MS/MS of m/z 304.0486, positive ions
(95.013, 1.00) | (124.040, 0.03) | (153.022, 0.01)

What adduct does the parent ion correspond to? [M+H]+. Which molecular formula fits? C14H10ClN3O3. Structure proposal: O=C(NCc1nc(-c2ccccc2Cl)no1)c1ccco1. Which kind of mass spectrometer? Bruker timsTOF Pro 2. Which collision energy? 40 eV. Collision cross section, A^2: 162.2.
